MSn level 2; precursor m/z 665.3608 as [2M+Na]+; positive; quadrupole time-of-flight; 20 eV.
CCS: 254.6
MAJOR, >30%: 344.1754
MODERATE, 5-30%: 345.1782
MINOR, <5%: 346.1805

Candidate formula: C17H24FN3O2.
